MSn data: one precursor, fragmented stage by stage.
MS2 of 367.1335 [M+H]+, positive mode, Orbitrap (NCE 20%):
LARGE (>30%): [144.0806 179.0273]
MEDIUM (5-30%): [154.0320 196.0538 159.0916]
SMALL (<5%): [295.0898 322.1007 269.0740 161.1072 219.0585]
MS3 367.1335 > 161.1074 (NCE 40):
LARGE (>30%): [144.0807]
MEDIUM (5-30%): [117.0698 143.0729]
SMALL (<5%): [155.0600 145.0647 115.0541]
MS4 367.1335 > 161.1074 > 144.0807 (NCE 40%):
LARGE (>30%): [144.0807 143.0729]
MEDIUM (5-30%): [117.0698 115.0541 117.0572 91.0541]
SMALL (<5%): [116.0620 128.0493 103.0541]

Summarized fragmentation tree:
C18H19N6OS+ -(C8H6N4OS)-> C10H13N2+ -(H3N)-> C10H10N+
Elemental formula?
C18H18N6OS
Best-matching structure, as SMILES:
Cc1sc(-n2cnnn2)c(C(=O)NCCc2c[nH]c3ccccc23)c1C
